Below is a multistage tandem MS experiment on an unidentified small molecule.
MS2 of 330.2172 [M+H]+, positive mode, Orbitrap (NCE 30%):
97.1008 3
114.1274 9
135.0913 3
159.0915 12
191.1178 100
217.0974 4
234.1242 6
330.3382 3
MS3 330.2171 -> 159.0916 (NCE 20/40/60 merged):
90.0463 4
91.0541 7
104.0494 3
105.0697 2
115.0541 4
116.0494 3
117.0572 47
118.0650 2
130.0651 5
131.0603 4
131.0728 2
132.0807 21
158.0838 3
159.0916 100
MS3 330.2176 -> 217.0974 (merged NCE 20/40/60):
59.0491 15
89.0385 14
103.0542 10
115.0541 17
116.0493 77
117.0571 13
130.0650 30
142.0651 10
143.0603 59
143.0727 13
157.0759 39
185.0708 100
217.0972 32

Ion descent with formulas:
C19H28N3O2+ -(C9H17NO2)-> C10H11N2+
C19H28N3O2+ -(C7H15N)-> C12H13N2O2+
Question: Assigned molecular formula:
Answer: C19H27N3O2
Question: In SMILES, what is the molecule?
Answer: COCCn1cc(NC(=O)NC2CCCCC2C)c2ccccc21
